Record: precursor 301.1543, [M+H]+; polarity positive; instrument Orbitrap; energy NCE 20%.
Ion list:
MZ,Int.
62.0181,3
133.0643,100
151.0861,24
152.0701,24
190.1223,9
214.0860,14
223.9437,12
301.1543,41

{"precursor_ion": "C17H21N2O3+", "formula": "C17H20N2O3", "groups": "amide, benzene ring, furan", "smiles": "N(CCCNC(=O)c1ccc(C)c(C)c1)C(=O)c1ccco1"}
